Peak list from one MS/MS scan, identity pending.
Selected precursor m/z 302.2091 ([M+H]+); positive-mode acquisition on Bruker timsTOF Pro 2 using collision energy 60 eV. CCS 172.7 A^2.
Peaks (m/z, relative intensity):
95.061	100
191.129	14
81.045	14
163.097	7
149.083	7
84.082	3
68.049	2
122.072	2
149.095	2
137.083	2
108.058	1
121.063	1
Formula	C15H23N7
Smiles	n1(C)cc(CNCC2CCCN2c2cc(NC)ncn2)cn1
